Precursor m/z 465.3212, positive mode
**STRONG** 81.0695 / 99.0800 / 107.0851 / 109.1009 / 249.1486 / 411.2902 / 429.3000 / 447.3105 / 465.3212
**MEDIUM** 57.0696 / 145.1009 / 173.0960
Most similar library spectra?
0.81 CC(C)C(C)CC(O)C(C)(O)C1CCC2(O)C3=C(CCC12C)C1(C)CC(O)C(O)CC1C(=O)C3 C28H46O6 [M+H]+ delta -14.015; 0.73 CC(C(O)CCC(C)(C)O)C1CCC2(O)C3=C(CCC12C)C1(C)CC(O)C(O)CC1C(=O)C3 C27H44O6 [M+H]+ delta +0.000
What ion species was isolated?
[M+H]+
Possible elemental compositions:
C27H44O6 (+0.3 ppm), C21H37FN10O (+0.7 ppm), C24H45FO7 (-2.2 ppm), C23H43F3N4S (-4.6 ppm); 27 CHNOPSFCl formulas within 5 ppm
Empirical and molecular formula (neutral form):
C27H44O6
Assign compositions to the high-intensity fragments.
447.3105 C27H43O5+, 429.3000 C27H41O4+, 81.0695 C6H9+
Which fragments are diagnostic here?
57.0696 = butyl cation
What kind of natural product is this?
Terpenoids; Steroids; Ecdysteroids
Identify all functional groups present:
ketone, alcohol, steroid-type tetracycle
Name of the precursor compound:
Ponasterone A
Give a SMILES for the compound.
CC(C)CCC(O)C(C)(O)C1CCC2(O)C3=CC(=O)C4CC(O)C(O)CC4(C)C3CCC12C
Organisms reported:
Taxus cuspidata, Taxus brevifolia, Pteridium aquilinum, among others
Which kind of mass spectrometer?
Orbitrap ID-X, MSn scans merged into one pseudo-MS2
Energy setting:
stepped or merged NCE 20/30/40/60
